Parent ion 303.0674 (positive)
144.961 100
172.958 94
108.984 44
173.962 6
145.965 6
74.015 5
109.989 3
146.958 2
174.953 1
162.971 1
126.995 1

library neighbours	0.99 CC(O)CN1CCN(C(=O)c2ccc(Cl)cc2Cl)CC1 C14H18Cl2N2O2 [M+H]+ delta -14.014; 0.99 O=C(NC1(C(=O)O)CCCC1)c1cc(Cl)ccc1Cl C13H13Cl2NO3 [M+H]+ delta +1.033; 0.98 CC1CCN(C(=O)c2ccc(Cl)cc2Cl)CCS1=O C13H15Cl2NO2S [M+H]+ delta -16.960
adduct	[M+H]+
candidate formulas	C8H18N2O6S2 (-1.7 ppm), C10H13F3O7 (-4.0 ppm), C13H16Cl2N2O2 (+4.1 ppm), C10H4F2N10 (+4.2 ppm); 61 CHNOPSFCl formulas within 10 ppm
formula	C13H16Cl2N2O2
precursor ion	C13H17Cl2N2O2+
fragments	144.961 C6H3Cl2+; 108.984 C6H2Cl+; 74.015 C6H2+
rdbe	6
smiles	O=C(c1c(Cl)cccc1Cl)N1CCNC(CCO)C1
name	2-[4-(2,6-dichlorobenzoyl)piperazin-2-yl]ethan-1-ol
instrument	Bruker timsTOF Pro 2
collision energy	60 eV
